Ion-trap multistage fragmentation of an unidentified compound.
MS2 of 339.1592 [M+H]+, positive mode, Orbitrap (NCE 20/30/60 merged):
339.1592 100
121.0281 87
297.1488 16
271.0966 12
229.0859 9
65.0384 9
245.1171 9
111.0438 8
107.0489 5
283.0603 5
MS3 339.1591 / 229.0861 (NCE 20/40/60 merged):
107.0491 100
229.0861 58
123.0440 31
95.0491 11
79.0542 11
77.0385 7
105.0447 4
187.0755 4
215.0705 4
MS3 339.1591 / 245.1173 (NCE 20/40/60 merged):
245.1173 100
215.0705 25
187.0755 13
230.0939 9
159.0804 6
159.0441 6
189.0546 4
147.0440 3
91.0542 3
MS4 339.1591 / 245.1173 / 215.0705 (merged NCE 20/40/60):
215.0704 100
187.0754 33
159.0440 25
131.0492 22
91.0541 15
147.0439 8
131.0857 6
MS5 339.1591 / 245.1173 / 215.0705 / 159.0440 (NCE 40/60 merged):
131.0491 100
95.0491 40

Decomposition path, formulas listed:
C21H23O4+, minus C7H10O gives C14H13O3+
1. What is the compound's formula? C21H22O4
2. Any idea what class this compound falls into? Linear 1,3-diarylpropanoids / Chalcones and dihydrochalcones
3. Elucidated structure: C=CC(C)(C)c1cc(C=CC(=O)c2ccc(OC)cc2)c(O)cc1O
